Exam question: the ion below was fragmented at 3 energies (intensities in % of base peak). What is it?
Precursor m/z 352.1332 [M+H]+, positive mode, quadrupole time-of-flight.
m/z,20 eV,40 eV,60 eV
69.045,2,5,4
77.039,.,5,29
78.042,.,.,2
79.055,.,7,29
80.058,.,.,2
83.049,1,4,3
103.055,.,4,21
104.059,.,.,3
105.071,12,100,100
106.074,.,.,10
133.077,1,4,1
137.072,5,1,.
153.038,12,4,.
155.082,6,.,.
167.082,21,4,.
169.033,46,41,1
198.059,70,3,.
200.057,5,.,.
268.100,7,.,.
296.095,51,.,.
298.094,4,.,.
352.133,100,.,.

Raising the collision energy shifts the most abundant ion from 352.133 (C16H22N3O4S+) to 105.071 (C8H9+).
Question: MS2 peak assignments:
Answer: 198.059 C9H12NO2S+; 169.033 C8H9O2S+; 167.082 C8H11N2O2+; 153.038 C8H9OS+; 105.071 C8H9+; 103.055 C8H7+; 77.039 C6H5+
Question: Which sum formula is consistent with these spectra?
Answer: C16H21N3O4S
Question: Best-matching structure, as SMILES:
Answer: Cc1noc(C2OCCC2CNS(=O)(=O)c2ccc(C)c(C)c2)n1
